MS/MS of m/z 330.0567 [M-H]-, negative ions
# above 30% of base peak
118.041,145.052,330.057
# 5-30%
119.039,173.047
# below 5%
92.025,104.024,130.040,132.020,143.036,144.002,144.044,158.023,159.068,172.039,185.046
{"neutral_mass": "331.0636", "formula": "C15H11ClFN5O", "fragments": "173.047 C8H5N4O-, 159.068 C8H7N4-, 145.052 C7H5N4-, 144.044 C9H6NO-, 144.002 C6H4ClFN-, 143.036 C7H3N4-, 118.041 C6H4N3-", "smiles": "N#Cc1cnc(NC2CCN(c3ccc(Cl)c(F)c3)C2=O)cn1", "instrument": "Bruker timsTOF Pro 2", "collision_energy": "stepped 20/40/60 eV", "ccs": "187.8"}
